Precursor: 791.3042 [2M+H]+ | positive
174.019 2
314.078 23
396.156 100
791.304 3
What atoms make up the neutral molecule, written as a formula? C21H21N3O5
Identify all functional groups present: amide, imide, benzene ring, pyrrolidine
Proposed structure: O=C1NC(=O)C2CN(C(=O)c3ccc4c(c3)C(=O)N(C3CCCCC3)C4=O)CC12
Instrument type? Bruker timsTOF Pro 2
Which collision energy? stepped 20/40/60 eV
Collision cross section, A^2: 265.0
